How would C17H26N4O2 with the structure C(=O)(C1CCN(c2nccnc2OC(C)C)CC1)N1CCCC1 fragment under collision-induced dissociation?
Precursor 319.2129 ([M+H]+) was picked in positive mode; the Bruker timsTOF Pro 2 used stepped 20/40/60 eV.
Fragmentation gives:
- Strong [> 30 %]: 124.0511 [C5H6N3O+], 178.0981 [C9H12N3O+], 206.0930 [C10H12N3O2+], 277.1667 [C14H21N4O2+], 319.2140 [C17H27N4O2+]
- Medium [5–30 %]: 97.0403 [C4H5N2O+], 150.0668 [C7H8N3O+], 166.1233 [C10H16NO+], 188.0824 [C10H10N3O+], 248.1402 [C13H18N3O2+]
